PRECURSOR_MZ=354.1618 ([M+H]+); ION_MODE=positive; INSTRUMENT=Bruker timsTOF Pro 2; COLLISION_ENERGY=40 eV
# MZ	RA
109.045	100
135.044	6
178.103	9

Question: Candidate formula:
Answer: C20H20FN3O2
Question: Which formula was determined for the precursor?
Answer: C20H21FN3O2+
Question: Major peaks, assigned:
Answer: 178.103 C11H13FN+; 109.045 C7H6F+
Question: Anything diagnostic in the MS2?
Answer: 109.045 = fluorobenzyl
Question: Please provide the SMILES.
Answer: COc1ccc(-c2nc(CN(Cc3ccccc3F)C3CC3)no2)cc1
